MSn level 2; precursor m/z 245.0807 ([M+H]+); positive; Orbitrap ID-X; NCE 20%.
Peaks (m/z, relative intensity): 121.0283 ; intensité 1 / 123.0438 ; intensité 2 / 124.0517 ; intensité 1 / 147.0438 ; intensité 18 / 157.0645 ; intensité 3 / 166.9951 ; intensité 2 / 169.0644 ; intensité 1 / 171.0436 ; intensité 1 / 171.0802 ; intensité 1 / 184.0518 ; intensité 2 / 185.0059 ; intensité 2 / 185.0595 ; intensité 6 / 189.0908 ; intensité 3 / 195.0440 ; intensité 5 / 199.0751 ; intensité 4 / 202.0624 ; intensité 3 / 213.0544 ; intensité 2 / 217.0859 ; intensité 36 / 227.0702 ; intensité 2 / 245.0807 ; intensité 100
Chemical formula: C14H12O4. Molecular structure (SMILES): COc1cc(C=Cc2ccc(O)cc2)oc(=O)c1. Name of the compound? 6-[2-(4-Hydroxyphenyl)ethenyl]-4-methoxypyran-2-one.
